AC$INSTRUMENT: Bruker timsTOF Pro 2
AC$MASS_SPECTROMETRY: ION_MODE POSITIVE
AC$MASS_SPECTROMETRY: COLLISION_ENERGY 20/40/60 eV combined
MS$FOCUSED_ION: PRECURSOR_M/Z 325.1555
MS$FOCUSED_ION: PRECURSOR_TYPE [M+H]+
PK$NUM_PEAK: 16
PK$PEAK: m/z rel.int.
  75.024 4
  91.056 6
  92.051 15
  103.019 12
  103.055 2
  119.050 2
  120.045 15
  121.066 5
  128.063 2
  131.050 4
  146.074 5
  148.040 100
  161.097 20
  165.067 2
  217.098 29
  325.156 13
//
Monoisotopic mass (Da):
324.1474
Which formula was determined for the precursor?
C19H21N2O3+
Identify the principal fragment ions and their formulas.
217.098 C12H13N2O2+; 161.097 C11H13O+; 148.040 C8H6NO2+; 146.074 C10H10O+; 120.045 C7H6NO+; 103.019 C7H3O+; 92.051 C6H6N+; 91.056 C7H7+
Suggest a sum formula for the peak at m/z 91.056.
C7H7+
What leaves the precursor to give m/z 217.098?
C7H8O
Hallmark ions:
91.056 = benzyl/tropylium
What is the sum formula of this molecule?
C19H20N2O3
What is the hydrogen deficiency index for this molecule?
11
Present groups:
amide; methoxy; benzene ring; pyrrolidine
Inferred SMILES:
COc1ccccc1C1CCCN1C(=O)c1cccc(C(N)=O)c1
